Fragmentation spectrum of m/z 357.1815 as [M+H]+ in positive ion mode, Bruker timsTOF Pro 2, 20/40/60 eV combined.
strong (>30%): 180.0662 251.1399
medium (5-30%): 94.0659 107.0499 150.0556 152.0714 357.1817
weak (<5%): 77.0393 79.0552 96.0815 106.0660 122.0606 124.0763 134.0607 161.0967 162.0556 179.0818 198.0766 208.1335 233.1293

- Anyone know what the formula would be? C20H24N2O4
- Can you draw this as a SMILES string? CC1(C)CN(C(=O)c2coc(C3CCOCC3)n2)Cc2ccccc2O1
